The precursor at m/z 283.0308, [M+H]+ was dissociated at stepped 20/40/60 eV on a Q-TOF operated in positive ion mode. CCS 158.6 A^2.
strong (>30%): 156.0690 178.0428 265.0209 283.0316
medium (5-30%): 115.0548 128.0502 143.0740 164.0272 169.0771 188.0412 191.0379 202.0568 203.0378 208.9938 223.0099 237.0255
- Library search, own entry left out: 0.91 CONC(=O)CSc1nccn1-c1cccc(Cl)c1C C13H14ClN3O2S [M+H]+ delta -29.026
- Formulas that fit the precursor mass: C12H11ClN2O2S (+1.9 ppm), C7H6ClF3N6O (-3.0 ppm), C10H16ClO3PS (-3.9 ppm), C9H15Cl2F3S (+4.1 ppm); 59 CHNOPSFCl formulas within 10 ppm
- What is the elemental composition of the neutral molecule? C12H11ClN2O2S
- Major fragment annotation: 265.0209 C12H10ClN2OS+, 237.0255 C11H10ClN2S+, 191.0379 C10H8ClN2+, 188.0412 C10H8N2S+, 156.0690 C10H8N2+
- Characteristic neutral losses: H2O (water) to 265.0209, CH2O2 (formic acid (or H2O + CO)) to 237.0255
- Unsaturation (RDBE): 8
- What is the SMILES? Cc1c(Cl)cccc1-n1ccnc1SCC(=O)O
